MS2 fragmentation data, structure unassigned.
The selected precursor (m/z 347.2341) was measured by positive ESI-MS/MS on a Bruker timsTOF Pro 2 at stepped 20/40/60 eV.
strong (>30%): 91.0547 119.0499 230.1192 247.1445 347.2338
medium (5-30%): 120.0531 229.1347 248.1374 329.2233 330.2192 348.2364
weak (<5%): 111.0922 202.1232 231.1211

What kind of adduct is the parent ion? [M+H]+. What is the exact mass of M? 346.2256. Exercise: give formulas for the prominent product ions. 329.2233 C20H29N2O2+, 247.1445 C14H19N2O2+, 230.1192 C14H16NO2+, 119.0499 C8H7O+, 91.0547 C7H7+. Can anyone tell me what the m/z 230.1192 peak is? C14H16NO2+. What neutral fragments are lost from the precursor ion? H2O (water) to 329.2233. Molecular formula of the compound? C20H30N2O3. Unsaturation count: 7. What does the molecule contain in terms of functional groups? amide, alcohol, benzene ring, piperidine. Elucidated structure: CCC(C)(CCO)NC(=O)C1CCCN(C(=O)c2ccc(C)cc2)C1.
